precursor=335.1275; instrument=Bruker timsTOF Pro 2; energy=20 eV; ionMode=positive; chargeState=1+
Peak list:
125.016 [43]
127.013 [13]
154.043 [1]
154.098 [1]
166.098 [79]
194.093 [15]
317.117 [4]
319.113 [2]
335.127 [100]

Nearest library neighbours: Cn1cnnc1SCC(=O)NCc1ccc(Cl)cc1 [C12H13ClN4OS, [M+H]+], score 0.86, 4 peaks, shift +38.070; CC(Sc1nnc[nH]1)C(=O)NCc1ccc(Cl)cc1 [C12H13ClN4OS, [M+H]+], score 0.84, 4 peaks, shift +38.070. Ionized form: [M+H]+. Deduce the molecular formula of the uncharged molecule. C16H19ClN4O2. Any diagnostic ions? 125.016 = chlorobenzyl. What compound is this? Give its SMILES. O=C(Cn1nc2n(c1=O)CCCCC2)NCc1ccccc1Cl.
